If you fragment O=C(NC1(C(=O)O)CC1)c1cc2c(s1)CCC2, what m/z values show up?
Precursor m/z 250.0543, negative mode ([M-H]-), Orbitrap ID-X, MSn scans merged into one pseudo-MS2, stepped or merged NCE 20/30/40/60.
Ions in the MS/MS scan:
dominant: m/z 121.0115 [C7H5S-] 123.0270 [C7H7S-] 250.0541 [C12H12NO3S-]
intermediate: m/z 69.9880 109.0115 [C6H5S-] 120.0037 [C7H4S-] 206.0642 [C11H12NOS-]
minor: m/z 41.9982 [CNO-] 56.9802 89.0395 93.9880 [C5H2S-] 122.0192 [C7H6S-]
